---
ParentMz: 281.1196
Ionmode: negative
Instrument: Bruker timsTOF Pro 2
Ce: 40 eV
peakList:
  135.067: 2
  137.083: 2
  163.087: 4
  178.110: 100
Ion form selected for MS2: [M-H]-. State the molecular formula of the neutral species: C11H18N6OS. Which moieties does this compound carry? methoxy. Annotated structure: COCc1nsc(NCc2nnc(C(C)C)n2C)n1.
